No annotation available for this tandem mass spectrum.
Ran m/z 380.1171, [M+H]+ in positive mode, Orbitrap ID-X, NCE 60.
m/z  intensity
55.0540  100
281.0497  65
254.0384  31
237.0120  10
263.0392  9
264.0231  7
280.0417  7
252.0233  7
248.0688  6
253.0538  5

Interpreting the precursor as [M+H]+ gives M = 380.1171 - 1.0073, i.e. 379.1098 Da.
58 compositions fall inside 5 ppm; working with C19H17N5O2S (-1.2 ppm; RDBE 14).
Reading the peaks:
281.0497 C14H9N4OS+, loss of C5H9NO
264.0231 C14H6N3OS+, loss of C5H12N2O
263.0392 C14H7N4S+, loss of C5H11NO2
253.0538 C13H9N4S+, loss of C6H9NO2
252.0233 C13H6N3OS+, loss of C6H12N2O
55.0540 C4H7+, loss of C15H11N5O2S
Pieces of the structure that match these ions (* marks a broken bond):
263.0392 *CSc1nc(N)c(C#N)c(-c2ccc(*)cc2)c1C#N
253.0538 *Sc1nc(N)c(C#N)c(-c2ccc(*)cc2)c1C#N
55.0540 *CC1CC1
Which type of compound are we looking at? Pyridines and derivatives / Phenylpyridines
On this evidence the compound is BAY 60-6583 (C19H17N5O2S), SMILES N#Cc1c(N)nc(SCC(N)=O)c(C#N)c1-c1ccc(OCC2CC2)cc1.
Isomers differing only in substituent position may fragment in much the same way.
